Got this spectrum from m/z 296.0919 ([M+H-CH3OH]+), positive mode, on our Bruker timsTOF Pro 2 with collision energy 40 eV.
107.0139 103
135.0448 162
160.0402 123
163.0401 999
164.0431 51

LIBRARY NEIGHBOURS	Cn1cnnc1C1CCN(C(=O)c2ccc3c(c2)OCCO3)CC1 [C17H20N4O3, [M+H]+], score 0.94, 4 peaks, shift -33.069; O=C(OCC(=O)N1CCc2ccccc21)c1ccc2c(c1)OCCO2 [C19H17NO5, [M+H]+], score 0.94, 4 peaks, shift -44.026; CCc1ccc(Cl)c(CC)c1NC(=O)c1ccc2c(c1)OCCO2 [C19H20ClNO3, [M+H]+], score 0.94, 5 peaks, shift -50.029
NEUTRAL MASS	327.1107
CANDIDATE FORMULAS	C18H17NO5 (+0.5 ppm), C10H21N3O7S (+2.5 ppm), C16H22FNOS2 (-5.6 ppm), C8H19Cl2N9O (+5.7 ppm); 54 CHNOPSFCl formulas within 10 ppm
FORMULA	C18H17NO5
FRAGMENTS	163.0401 C9H7O3+, 160.0402 C9H6NO2+, 135.0448 C8H7O2+
RDBE	11
SMILES	O=C(OC)c1c(C)cccc1NC(=O)c1ccc2c(c1)OCCO2
NAME	methyl 2-(2,3-dihydro-1,4-benzodioxine-6-amido)-6-methylbenzoate
